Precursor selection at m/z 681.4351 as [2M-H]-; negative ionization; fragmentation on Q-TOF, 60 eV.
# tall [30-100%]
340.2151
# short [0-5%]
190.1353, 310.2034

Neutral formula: C19H27N5O. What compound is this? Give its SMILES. c1(N2CC(c3nc(C(C)C)n[nH]3)C(C3CC3)C2)cc(CO)cc(C)n1.
